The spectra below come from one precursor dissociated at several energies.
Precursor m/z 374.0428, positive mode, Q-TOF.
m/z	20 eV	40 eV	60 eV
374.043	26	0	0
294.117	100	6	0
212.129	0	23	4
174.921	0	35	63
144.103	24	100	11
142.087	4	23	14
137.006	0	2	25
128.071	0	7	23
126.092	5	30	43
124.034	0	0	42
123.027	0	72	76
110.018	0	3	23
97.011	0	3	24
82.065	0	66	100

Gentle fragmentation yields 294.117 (C15H20NO3S+) as the main ion, while stronger fragmentation makes 82.065 (C5H8N+) the main ion.
Anyone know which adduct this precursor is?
[M+H]+
Formula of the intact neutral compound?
C15H20BrNO3S
Please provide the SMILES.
O=C(O)CC1CCN(C(=O)CCCc2ccc(Br)s2)CC1
